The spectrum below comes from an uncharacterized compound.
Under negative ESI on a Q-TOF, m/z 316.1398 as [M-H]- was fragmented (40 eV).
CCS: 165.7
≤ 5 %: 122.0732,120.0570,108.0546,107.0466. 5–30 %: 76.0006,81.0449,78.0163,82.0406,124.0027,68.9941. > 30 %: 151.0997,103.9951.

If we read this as [M-H]-, the neutral should be 316.1398 + 1.0073 = 317.1471 Da.
31 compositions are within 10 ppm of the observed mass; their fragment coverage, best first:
C10H19F4N5O2 -1.3 ppm, 99%
C13H18F3N5O +2.3 ppm, 99%
C11H23F3N3O2P -2.9 ppm, 98%
C10H22F3N5OS -8.3 ppm, 98%
Spectrum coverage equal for C13H18F3N5O and C10H19F4N5O2. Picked C13H18F3N5O, +2.3 ppm, RDBE 6.
Here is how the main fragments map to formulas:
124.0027 C3HF3NO-, loss of C10H16N4
103.9951 C3F2NO-, loss of C10H17FN4
82.0406 C3H4N3-, loss of C10H13F3N2O
81.0449 C4H5N2-, loss of C9H12F3N3O
78.0163 C2H2F2N-, loss of C11H15FN4O
76.0006 C2F2N-, loss of C11H17FN4O
68.9941 CF3-, loss of C12H17N5O
Give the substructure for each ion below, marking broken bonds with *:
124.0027 *C(=O)NCC(F)(F)F
68.9941 *C(F)(F)F
These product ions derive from O=C(NCC(F)(F)F)N1CCCC(c2nncn2C2CC2)C1, molecular formula C13H18F3N5O.
